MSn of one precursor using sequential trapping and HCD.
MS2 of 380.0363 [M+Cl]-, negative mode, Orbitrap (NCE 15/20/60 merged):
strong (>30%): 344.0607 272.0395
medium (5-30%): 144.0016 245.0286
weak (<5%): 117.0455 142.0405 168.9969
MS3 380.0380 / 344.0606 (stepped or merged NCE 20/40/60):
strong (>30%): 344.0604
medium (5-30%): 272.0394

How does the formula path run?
C17H13Cl2FN3O2-, minus ClH gives C17H12ClFN3O2-
Which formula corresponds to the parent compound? C17H13ClFN3O2
Q: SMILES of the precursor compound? CCOC(=O)c1nc(Nc2ccc(F)c(Cl)c2)c2ccccc2n1
